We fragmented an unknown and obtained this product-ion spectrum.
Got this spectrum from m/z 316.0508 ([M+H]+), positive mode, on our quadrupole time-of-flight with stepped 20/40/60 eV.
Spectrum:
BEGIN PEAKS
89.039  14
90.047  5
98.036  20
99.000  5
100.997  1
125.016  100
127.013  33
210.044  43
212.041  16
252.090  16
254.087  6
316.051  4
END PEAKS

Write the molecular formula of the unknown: C12H14ClN3O3S. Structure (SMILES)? CCCn1c(O)nnc1S(=O)(=O)Cc1cccc(Cl)c1.
